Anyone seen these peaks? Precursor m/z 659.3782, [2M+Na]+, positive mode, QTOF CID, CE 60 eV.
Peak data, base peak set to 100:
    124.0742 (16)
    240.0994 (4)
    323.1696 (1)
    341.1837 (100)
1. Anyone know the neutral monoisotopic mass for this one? 318.1943
2. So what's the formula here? C18H26N2O3
3. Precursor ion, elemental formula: C36H52N4NaO6+
4. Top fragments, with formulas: 341.1837 C18H26N2NaO3+; 240.0994 C13H15NNaO2+; 124.0742 C5H11NNaO+
5. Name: 3-cyclopropyl-3-(2-hydroxyethyl)-1-[(6-methoxy-1,2,3,4-tetrahydronaphthalen-1-yl)methyl]urea
6. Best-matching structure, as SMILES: COc1ccc2c(c1)CCCC2CNC(=O)N(CCO)C1CC1
